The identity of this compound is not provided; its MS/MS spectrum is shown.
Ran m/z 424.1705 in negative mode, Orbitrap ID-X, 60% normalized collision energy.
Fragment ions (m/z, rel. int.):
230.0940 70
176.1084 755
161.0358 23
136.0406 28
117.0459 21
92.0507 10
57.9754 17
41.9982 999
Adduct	[M-H]-
Neutral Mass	425.1773
Precursor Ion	C23H26N3O3S-
Fragments	176.1084 C11H14NO-, 41.9982 CNO-
Diagnostic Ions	41.9982 = cyanate
Formula	C23H27N3O3S
Rdbe	12
Groups	amide, aniline nitrogen, benzene ring, morpholine
Smiles	CC(C)(C)c1ccc(C(=O)NC(=S)Nc2ccccc2C(=O)N2CCOCC2)cc1
